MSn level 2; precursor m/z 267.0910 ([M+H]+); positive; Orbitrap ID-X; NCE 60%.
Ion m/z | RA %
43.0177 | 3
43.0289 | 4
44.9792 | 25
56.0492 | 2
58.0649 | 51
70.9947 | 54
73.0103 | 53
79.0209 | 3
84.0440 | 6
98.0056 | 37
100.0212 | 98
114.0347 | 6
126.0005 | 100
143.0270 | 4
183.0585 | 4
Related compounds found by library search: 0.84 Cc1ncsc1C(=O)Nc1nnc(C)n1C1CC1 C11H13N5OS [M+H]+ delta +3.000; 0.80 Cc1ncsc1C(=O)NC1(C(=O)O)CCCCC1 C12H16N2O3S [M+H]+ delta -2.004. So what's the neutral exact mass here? 266.0837. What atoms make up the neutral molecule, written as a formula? C11H14N4O2S. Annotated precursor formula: C11H15N4O2S+. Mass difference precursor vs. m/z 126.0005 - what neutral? C6H11N3O. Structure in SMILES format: Cc1nc(C(C)(C)NC(=O)c2scnc2C)no1.
